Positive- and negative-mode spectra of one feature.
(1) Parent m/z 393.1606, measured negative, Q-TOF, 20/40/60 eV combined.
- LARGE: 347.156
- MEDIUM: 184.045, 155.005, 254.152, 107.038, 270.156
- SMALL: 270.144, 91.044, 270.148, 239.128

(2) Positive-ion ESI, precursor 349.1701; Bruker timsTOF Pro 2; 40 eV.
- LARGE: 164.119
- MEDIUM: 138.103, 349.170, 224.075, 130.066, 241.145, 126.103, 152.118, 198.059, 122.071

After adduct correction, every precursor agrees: 348.1624 from 393.1606 as [M+HCOO]-; 348.1628 from 349.1701 as [M+H]+.
Q: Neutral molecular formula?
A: C17H24N4O2S
Q: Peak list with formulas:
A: from the [M+H]+ precursor, 241.145 C14H17N4+; 224.075 C11H14NO2S+; 164.119 C9H14N3+; 138.103 C7H12N3+; 130.066 C9H8N+
Q: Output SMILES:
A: c1cc(S(=O)(=O)CC)ccc1NC1CCc2nc(C(C)C)nn2C1
